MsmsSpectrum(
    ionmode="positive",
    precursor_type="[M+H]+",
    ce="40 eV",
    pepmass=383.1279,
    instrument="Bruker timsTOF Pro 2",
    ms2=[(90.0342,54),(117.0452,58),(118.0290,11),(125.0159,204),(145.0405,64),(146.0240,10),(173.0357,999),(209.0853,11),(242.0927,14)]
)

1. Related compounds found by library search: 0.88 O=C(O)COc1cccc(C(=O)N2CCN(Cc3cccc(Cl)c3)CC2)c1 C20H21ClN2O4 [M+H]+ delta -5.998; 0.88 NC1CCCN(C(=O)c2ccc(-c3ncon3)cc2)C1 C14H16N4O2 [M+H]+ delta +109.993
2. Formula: C20H19ClN4O2
3. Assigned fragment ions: 145.0405 C8H5N2O+, 125.0159 C7H6Cl+, 117.0452 C7H5N2+, 90.0342 C6H4N+
4. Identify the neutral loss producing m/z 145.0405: C12H15ClN2O
5. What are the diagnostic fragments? 125.0159 = chlorobenzyl
6. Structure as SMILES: c1cc(-c2ncon2)ccc1C(=O)N1CCN(Cc2cccc(Cl)c2)CC1
7. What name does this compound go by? 1-[(3-chlorophenyl)methyl]-4-[4-(1,2,4-oxadiazol-3-yl)benzoyl]piperazine
